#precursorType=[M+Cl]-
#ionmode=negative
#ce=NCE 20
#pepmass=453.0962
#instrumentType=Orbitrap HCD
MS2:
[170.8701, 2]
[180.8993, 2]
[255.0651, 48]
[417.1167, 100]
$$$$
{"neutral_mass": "418.1264", "candidate_formulas": "C21H22O9 (+1.0 ppm), C13H20FN8O5P (-2.5 ppm), C14H26Cl2F2N6S (-4.0 ppm); 110 CHNOPSFCl formulas within 5 ppm", "formula": "C21H22O9", "class": "Phenylpropanoids and polyketides > Flavonoids > Flavonoid glycosides", "smiles": "O=C1CC(c2ccc(OC3OC(CO)C(O)C(O)C3O)cc2)Oc2cc(O)ccc21", "name": "Liquiritin", "main_genus": "Glycyrrhiza"}
